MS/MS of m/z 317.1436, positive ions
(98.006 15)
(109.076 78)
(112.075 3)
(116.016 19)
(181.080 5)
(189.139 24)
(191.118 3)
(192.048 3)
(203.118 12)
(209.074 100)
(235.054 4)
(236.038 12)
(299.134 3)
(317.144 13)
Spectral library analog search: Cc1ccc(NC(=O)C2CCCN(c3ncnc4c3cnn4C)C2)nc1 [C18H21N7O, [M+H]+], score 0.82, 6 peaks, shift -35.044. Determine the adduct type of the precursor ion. [M+H]+. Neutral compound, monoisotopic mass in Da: 316.1358. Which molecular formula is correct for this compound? C16H20N4OS. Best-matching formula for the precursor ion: C16H21N4OS+. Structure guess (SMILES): Cc1cccc(NC(=O)C2CCCN(Cc3cscn3)C2)n1. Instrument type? Orbitrap ID-X. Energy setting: NCE 30.
